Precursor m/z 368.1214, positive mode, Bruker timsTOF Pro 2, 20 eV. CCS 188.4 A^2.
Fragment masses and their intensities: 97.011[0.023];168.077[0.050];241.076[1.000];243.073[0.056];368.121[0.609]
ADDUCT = [M+H]+
CANDIDATE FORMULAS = C16H27Cl2NO2S (+0.5 ppm), C15H21N5O2S2 (+1.2 ppm), C17H19F2N3O2S (-6.8 ppm); 109 CHNOPSFCl formulas within 10 ppm
FORMULA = C15H21N5O2S2
FRAGMENTS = 241.076 C9H13N4O2S+
GROUPS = amide; thioether; morpholine; thiophene
SMILES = CN(Cc1ccsc1)C(=O)CSc1nnc(N2CCOCC2)n1C
